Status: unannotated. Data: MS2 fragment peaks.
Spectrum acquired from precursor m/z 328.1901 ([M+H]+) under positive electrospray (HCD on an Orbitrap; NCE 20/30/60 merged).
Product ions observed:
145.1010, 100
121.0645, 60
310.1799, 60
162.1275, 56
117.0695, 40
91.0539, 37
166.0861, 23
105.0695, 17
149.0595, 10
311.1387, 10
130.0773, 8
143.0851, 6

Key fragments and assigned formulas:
310.1799 C20H24NO2+; 166.0861 C9H12NO2+; 162.1275 C11H16N+; 145.1010 C11H13+; 121.0645 C8H9O+; 117.0695 C9H9+; 105.0695 C8H9+; 91.0539 C7H7+
Assignment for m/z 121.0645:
C8H9O+
Formula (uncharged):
C20H25NO3
Elucidated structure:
COc1cccc(CC(=O)NCC(C)(O)CCc2ccccc2)c1
